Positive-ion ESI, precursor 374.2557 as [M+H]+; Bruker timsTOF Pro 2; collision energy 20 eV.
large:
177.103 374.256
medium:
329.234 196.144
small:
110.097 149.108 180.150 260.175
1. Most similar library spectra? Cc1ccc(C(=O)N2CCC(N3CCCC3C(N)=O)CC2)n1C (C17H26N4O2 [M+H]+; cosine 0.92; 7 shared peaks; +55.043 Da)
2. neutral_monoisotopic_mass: 373.2478
3. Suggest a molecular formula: C20H31N5O2
4. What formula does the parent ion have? C20H32N5O2+
5. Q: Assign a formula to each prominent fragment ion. 329.234 C19H29N4O+, 196.144 C10H18N3O+, 177.103 C10H13N2O+, 149.108 C9H13N2+, 110.097 C7H12N+
6. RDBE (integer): 8
7. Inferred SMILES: CCCn1ncc(C(=O)N2CCC(N3CCCC3C(N)=O)CC2)c1C1CC1
